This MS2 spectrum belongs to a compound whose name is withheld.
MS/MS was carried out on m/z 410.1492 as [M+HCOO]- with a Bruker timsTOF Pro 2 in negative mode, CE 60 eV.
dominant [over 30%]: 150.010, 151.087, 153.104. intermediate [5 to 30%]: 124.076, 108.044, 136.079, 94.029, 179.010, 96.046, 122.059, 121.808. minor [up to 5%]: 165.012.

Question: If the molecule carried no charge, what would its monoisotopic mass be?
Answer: 365.1506
Question: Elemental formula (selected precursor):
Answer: C19H25ClN3O5-
Question: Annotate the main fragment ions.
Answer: 153.104 C8H13N2O-; 151.087 C8H11N2O-; 150.010 C8H5ClN-; 124.076 C7H10NO-; 108.044 C6H6NO-; 96.046 C5H6NO-; 94.029 C5H4NO-
Question: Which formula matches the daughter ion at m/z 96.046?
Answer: C5H6NO-
Question: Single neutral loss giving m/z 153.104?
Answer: C11H12ClNO4
Question: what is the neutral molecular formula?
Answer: C18H24ClN3O3
Question: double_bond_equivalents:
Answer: 8
Question: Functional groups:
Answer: lactam, methoxy, urea, benzene ring, piperidine, aryl chloride
Question: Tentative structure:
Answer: COC(CNC(=O)N1CCCC2C(=O)N(C)CC21)c1ccc(Cl)cc1
